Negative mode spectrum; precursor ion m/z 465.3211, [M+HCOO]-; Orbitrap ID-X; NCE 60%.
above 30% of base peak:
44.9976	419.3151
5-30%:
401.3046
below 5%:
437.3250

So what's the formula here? C26H44O4. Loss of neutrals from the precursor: CH2O2 (formic acid from the adduct) to 419.3151. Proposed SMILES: CCC1C(O)C2C3CCC(C(C)CCC(=O)O)C3(C)CCC2C2(C)CCC(O)CC12. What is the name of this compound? Obeticholic acid.
